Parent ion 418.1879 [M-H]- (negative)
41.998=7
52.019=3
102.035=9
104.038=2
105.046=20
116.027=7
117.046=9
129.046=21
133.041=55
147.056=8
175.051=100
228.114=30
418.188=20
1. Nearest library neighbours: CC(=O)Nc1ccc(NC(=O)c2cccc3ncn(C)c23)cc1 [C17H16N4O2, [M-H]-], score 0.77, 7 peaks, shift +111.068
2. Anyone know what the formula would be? C23H25N5O3
3. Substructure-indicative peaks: 41.998 = cyanate
4. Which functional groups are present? amide, benzene ring, piperidine, pyrazole
5. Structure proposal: CC(=O)Nc1ccc(NC(=O)Cn2nc(C(=O)N3CCCCC3)c3ccccc32)cc1
6. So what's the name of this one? N-(4-ACETAMIDOPHENYL)-2-[3-(PIPERIDINE-1-CARBONYL)-1H-INDAZOL-1-YL]ACETAMIDE
7. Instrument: Orbitrap ID-X, MSn scans merged into one pseudo-MS2
8. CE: stepped or merged NCE 20/40/45/60
